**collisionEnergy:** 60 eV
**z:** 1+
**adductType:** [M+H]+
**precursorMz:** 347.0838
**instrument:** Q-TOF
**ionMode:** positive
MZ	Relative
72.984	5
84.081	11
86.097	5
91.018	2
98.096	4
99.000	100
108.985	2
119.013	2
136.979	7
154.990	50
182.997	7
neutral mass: 346.0754
precursor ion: C14H20ClN2O4S+
fragments: 154.990 C7H4ClO2+, 136.979 C7H2ClO+, 98.096 C6H12N+, 86.097 C5H12N+, 84.081 C5H10N+
formula: C14H19ClN2O4S
rdbe: 6
groups: ester, methoxy, tertiary amine, sulfonamide, benzene ring, pyrrolidine, aryl chloride
smiles: C(CNS(=O)(=O)c1ccc(C(=O)OC)c(Cl)c1)N1CCCC1
